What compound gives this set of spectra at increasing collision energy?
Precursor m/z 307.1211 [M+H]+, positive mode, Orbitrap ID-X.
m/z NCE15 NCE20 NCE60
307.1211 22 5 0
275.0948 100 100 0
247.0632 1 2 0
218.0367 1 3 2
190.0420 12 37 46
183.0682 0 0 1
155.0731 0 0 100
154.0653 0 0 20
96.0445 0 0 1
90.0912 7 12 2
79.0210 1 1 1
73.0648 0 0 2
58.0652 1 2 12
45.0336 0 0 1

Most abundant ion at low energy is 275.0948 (C15H16ClN2O+); at high energy it is 155.0731 (C11H9N+).
Formula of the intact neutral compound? C16H19ClN2O2. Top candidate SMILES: COCCCNC(=O)Cc1cccn1-c1cccc(Cl)c1.
